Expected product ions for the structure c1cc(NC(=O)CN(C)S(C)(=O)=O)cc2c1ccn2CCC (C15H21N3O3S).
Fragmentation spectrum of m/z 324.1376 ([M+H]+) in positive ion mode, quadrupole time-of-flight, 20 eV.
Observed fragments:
mz,intensity,formula
122.027,999,C3H8NO2S+
324.138,864,C15H22N3O3S+
187.123,630,C12H15N2+
245.153,194,C14H19N3O+
202.110,89,C12H14N2O+
174.116,75,C11H14N2+
